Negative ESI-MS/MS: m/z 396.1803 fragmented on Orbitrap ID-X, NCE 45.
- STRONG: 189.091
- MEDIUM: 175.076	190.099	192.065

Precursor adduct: [M-H]-. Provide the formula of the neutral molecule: C23H27NO5. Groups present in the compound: ester; amide; methoxy; benzene ring. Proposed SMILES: C(=O)(Nc1ccc(C(=O)OCC)cc1)C1(c2ccc(OC)c(OC)c2)CCCC1.
